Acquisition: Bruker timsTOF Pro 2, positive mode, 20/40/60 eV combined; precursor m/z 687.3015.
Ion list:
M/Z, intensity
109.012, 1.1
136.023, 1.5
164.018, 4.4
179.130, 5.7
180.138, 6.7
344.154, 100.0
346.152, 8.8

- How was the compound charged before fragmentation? [2M+H]+
- Empirical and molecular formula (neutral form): C17H21N5OS
- Which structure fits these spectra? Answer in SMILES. CC(C)(C)c1nnc2n1CCN(Cc1coc(-c3cccs3)n1)C2
- Which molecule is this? 4-({3-tert-butyl-5H,6H,7H,8H-[1,2,4]triazolo[4,3-a]pyrazin-7-yl}methyl)-2-(thiophen-2-yl)-1,3-oxazole
